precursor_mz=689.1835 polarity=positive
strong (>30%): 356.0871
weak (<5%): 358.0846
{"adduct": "[2M+Na]+", "formula": "C16H19N3OS2", "precursor_ion": "C32H38N6NaO2S4+", "instrument": "Bruker timsTOF Pro 2", "collision_energy": "40 eV", "ccs": "247.4"}
